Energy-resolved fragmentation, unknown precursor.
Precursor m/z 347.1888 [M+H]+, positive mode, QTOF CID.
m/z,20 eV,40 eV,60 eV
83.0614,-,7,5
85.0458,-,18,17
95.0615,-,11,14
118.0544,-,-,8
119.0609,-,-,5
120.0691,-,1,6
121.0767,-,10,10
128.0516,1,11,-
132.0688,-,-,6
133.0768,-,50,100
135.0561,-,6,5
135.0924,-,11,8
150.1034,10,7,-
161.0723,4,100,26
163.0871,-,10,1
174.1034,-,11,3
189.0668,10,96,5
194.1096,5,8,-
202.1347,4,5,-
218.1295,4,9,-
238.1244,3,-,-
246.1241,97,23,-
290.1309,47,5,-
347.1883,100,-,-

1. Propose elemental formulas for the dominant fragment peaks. 290.1309 C15H17FN3O2+, 246.1241 C13H16N3O2+, 189.0668 C10H9N2O2+, 128.0516 C6H7FNO+, 85.0458 C5H6F+
2. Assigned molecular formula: C18H23FN4O2
3. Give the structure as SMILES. Cn1ccnc1C1C(C(=O)N2CCC=C(F)C2)CCC(=O)N1C1CC1
